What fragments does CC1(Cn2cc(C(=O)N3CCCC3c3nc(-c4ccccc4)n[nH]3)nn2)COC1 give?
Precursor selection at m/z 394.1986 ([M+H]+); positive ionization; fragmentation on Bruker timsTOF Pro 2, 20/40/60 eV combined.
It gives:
Abundant, >30%: 366.1934, 394.1991 [C20H24N7O2+]
Less abundant, 5-30%: 104.0504, 146.0723 [C8H8N3+], 154.0871, 196.0883 [C12H10N3+], 198.1033 [C12H12N3+], 213.1144 [C12H13N4+], 215.1300 [C12H15N4+], 265.1092, 267.1245, 294.1360, 336.1828, 349.1675
Low abundance, <5%: 162.0669 [C8H8N3O+], 282.1358
Collision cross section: 200.3
